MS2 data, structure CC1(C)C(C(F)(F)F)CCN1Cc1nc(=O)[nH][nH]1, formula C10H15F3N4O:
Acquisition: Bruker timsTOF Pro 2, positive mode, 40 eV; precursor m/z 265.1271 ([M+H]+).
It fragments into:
Mass: 86.036 91.055 98.036 109.045 111.061 128.088 131.067 140.088 160.094 168.101 180.100 265.128
int: 22 8 100 11 22 48 8 17 42 8 73 9
Collision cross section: 152.6
